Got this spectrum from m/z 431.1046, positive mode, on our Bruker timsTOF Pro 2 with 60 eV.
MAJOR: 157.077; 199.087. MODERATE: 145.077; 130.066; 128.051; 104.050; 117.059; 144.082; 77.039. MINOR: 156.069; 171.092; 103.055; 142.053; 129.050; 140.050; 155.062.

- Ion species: [M+H]+
- Which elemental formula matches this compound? C21H20Cl2N4O2
- Elemental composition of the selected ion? C21H21Cl2N4O2+
- Key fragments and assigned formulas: 199.087 C12H11N2O+, 157.077 C10H9N2+, 128.051 C9H6N+
- Molecular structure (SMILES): CN(CC(=O)Nc1c(Cl)cccc1Cl)C(=O)CCc1cnn(-c2ccccc2)c1
